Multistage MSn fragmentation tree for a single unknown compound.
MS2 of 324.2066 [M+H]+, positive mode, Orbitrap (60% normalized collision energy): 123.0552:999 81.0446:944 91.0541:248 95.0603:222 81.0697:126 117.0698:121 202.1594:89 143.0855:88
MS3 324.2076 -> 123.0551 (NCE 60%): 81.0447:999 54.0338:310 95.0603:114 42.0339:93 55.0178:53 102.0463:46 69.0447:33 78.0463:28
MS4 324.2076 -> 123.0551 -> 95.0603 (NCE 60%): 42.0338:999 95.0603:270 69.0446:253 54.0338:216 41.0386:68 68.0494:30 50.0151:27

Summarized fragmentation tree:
C20H26N3O+ -(C14H19N)-> C6H7N2O+ -(CO)-> C5H7N2+
Question: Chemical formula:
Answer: C20H25N3O
Question: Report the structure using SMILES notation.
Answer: O=C(CCc1ncc[nH]1)N1C2CCC1CC(Cc1ccccc1)C2
